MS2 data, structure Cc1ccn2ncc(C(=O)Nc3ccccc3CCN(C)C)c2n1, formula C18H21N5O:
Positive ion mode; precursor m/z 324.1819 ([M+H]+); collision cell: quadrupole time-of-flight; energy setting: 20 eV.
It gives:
> 30 %: 160.0510 [C8H6N3O+],279.1248 [C16H15N4O+],324.1829 [C18H22N5O+]
5–30 %: 191.1185 [C11H15N2O+]
Ion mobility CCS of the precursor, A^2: 178.4
